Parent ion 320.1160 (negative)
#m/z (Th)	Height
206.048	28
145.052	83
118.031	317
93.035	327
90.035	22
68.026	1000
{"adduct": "[M-H]-", "candidate_formulas": "C17H15N5O2 (+2.2 ppm), C7H22ClFN7O2P (-3.9 ppm), C8H18F3N5O5 (-8.5 ppm); 45 CHNOPSFCl formulas within 10 ppm", "formula": "C17H15N5O2", "smiles": "O=C(NC1CCOc2ccccc21)c1ccnc(-n2cncn2)c1", "instrument": "Bruker timsTOF Pro 2", "collision_energy": "60 eV", "ccs": "178.5"}
